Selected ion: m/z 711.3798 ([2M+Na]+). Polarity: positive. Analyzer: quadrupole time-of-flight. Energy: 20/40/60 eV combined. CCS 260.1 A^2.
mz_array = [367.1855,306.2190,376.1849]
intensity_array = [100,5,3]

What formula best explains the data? C17H24N6O2. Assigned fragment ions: 367.1855 C17H24N6NaO2+.
